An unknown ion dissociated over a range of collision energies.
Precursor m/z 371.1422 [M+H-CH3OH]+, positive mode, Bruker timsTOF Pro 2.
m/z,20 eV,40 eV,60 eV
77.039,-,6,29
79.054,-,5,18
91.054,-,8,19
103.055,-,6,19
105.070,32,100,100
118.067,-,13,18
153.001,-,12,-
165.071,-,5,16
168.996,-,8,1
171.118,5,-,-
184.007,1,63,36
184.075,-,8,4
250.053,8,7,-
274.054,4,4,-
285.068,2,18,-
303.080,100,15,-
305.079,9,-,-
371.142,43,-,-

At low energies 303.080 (C15H15N2O3S+) dominates the spectrum; 105.070 (C8H9+) does so at high energies.
Fragments: 303.080 C15H15N2O3S+, 285.068 C15H13N2O2S+, 184.007 C7H6NO3S+, 153.001 C7H5O2S+, 118.067 C8H8N+, 105.070 C8H9+, 103.055 C8H7+, 91.054 C7H7+
Formula: C21H26N2O4S
Smiles: COCc1cccc(CNC(=O)c2cccc(S(=O)(=O)NC3CCCC3)c2)c1
